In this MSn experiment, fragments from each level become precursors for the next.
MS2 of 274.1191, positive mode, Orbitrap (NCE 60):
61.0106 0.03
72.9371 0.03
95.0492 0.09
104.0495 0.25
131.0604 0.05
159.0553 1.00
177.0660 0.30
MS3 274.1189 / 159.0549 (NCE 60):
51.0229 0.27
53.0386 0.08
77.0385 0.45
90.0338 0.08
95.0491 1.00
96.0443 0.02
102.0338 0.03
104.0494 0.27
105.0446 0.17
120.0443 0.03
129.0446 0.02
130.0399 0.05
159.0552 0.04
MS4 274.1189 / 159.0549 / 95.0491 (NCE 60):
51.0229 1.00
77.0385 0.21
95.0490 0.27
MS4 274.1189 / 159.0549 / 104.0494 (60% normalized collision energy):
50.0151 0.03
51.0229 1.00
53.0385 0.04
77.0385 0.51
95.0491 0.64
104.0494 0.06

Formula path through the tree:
C14H16N3O3+, minus C5H9NO2 gives C9H7N2O+, minus C2HNO gives C7H6N+
Question: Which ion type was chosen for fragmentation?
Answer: [M+H]+
Question: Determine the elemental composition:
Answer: C14H15N3O3
Question: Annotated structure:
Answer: c12ccccc1c(C(=O)N1CCC(C(=O)O)C1)nn2C
